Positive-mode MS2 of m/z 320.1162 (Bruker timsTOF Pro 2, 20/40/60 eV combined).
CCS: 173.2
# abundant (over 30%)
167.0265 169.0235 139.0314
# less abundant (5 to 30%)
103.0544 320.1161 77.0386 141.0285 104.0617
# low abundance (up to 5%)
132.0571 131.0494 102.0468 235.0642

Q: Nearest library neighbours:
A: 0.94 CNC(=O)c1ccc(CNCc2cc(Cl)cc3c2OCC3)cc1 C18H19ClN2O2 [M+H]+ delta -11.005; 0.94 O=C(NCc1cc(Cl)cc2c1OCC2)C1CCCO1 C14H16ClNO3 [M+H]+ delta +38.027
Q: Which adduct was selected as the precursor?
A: [M+H]+
Q: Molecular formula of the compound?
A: C16H18ClN3O2
Q: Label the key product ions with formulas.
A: 167.0265 C9H8ClO+, 139.0314 C8H8Cl+, 104.0617 C8H8+, 103.0544 C8H7+, 77.0386 C6H5+
Q: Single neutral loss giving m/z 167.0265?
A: C7H11N3O
Q: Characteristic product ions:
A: 77.0386 = phenyl
Q: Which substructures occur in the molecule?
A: alcohol, secondary amine, benzene ring, pyrazole, aryl chloride
Q: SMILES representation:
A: OC1CC(NCc2cc(Cl)cc3c2OCC3)C1n1cccn1
Q: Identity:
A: (1R,2R,3S)-3-{[(5-chloro-2,3-dihydro-1-benzofuran-7-yl)methyl]amino}-2-(1H-pyrazol-1-yl)cyclobutan-1-ol
